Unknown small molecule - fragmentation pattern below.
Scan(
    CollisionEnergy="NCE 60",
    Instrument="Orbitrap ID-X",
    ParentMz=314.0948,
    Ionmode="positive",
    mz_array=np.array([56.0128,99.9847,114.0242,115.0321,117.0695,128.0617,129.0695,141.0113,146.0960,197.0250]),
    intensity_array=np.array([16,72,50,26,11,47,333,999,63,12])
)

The [M+H]+ assignment implies a neutral mass of 314.0948 - 1.0073 = 313.0875 Da.
27 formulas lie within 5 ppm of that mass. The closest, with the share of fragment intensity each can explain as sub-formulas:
C9H12FN9OS +1.8 ppm, 99%
C16H15N3O2S -3.1 ppm, 100%
C8H17ClFN7OS -4.0 ppm, 100%
Tied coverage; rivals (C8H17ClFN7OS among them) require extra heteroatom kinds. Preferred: C16H15N3O2S, -3.1 ppm, RDBE 11.
Can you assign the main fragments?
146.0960 C10H12N+, loss of C6H4N2O2S
141.0113 C5H5N2OS+, loss of C11H11NO
129.0695 C10H9+, loss of C6H7N3O2S
128.0617 C10H8+, loss of C6H8N3O2S
114.0242 C4H6N2S+, loss of C12H10NO2
Structure: Cc1cc(N2C(=O)C3CCC(c4ccccc4)N3C2=O)sn1 (C16H15N3O2S).
